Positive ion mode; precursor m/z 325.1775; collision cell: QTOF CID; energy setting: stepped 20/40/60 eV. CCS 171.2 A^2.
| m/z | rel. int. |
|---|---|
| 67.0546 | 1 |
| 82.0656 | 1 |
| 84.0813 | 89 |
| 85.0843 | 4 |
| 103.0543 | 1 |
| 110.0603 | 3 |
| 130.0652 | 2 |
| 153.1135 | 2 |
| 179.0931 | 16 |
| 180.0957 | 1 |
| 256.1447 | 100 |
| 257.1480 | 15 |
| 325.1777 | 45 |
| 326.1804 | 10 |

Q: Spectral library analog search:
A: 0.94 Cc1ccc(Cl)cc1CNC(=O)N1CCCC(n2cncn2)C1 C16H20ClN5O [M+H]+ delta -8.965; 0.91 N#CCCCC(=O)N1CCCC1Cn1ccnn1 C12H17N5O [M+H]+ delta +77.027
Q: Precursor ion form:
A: [M+H]+
Q: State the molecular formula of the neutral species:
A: C17H20N6O
Q: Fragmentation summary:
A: 256.1447 C15H18N3O+, 179.0931 C8H11N4O+, 84.0813 C5H10N+
Q: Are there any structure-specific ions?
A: 84.0813 = tetrahydropyridinium (piperidine type)
Q: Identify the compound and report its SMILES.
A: N#Cc1cccc(CCNC(=O)N2CCCC(n3cncn3)C2)c1
